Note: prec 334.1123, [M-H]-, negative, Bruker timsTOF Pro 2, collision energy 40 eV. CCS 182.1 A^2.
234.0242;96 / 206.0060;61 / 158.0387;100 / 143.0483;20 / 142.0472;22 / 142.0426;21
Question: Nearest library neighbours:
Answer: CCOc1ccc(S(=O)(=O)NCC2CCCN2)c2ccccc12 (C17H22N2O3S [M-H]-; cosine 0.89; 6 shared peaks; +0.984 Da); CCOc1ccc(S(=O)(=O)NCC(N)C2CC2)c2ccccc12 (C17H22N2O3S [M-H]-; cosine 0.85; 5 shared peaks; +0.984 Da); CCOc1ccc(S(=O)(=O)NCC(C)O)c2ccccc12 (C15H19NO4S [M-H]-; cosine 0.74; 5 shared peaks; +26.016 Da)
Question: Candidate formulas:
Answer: C17H21NO4S (+1.3 ppm), C12H22ClN5O2S (+3.9 ppm), C7H23Cl2N9S (+6.4 ppm), C9H20ClF2N5O4 (+7.1 ppm), C13H23ClN3O3P (+9.0 ppm); 59 CHNOPSFCl formulas within 10 ppm
Question: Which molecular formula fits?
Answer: C17H21NO4S
Question: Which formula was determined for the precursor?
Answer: C17H20NO4S-
Question: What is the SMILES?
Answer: CCOc1ccc(S(=O)(=O)NCC2CCCO2)c2ccccc12
Question: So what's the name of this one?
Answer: 4-ethoxy-N-[(oxolan-2-yl)methyl]naphthalene-1-sulfonamide
